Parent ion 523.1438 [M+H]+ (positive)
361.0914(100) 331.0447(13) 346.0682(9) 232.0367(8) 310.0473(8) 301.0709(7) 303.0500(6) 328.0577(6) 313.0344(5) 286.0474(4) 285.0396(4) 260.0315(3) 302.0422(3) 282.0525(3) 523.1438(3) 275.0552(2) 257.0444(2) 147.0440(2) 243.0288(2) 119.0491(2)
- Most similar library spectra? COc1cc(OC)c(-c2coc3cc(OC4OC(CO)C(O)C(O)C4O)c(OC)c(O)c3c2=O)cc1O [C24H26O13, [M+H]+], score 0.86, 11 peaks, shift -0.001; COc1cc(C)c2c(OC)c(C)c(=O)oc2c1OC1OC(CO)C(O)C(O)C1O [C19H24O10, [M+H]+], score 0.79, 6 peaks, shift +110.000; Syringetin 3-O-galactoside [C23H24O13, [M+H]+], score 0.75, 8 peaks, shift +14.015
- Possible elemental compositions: C24H26O13 (-1.6 ppm), C17H25F2N8O5PS (-1.7 ppm), C15H28F2N6O8S2 (-2.5 ppm), C34H19FN2O3 (-2.8 ppm); 288 CHNOPSFCl formulas within 5 ppm
- What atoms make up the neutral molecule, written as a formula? C24H26O13
- RDBE: 12
- Molecular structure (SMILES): COc1cc(-c2coc3cc(OC4OC(CO)C(O)C(O)C4O)c(OC)c(O)c3c2=O)cc(O)c1OC
- Library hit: Iridin
- Family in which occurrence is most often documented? Iridaceae
- Instrument: Orbitrap ID-X, MSn scans merged into one pseudo-MS2
- Which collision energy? NCE 15/20/40/60 merged
